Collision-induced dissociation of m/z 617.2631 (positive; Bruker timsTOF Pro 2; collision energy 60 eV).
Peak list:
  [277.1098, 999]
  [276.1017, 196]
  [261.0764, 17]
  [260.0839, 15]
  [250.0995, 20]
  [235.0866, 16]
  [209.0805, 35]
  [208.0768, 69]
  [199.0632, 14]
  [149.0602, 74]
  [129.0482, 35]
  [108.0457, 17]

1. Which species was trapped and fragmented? [2M+H]+
2. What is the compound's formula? C17H16N4O2
3. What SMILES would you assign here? COCc1cccc(C(=O)Nc2cccc(-c3nnc[nH]3)c2)c1
